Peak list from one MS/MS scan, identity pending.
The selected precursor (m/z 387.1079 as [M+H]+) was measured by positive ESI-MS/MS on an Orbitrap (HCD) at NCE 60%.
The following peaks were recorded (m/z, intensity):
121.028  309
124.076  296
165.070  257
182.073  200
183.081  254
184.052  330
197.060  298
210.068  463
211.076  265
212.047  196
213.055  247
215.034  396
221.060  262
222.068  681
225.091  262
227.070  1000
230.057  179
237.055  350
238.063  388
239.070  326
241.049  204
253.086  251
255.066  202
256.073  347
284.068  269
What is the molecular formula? C20H18O8
What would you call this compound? 2-[3-[3-hydroxy-4-(4-hydroxyphenyl)-2,5-dimethoxyphenyl]-5-oxo-2H-furan-2-yl]acetic acid
What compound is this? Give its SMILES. c1(OC)cc(C2=CC(=O)OC2CC(=O)O)c(OC)c(O)c1-c1ccc(O)cc1
